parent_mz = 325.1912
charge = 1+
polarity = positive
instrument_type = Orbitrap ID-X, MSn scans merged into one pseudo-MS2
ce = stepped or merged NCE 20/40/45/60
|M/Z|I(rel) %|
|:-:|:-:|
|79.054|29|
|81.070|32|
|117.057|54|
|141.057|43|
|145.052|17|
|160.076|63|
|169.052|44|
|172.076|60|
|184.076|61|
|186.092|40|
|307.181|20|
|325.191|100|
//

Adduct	[M+H]+
Neutral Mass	324.1838
Formula	C20H24N2O2
Fragments	186.092 C12H12NO+, 184.076 C12H10NO+, 172.076 C11H10NO+, 169.052 C11H7NO+, 160.076 C10H10NO+, 141.057 C10H7N+, 117.057 C8H7N+, 81.070 C6H9+
Class	Alkaloids and derivatives / Cinchona alkaloids
Np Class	Alkaloids > Tryptophan alkaloids
Groups	alcohol, methoxy, tertiary amine, benzene ring, pyridine, piperidine
Smiles	C=CC1CN2CCC1CC2C(O)c1ccnc2ccc(OC)cc12
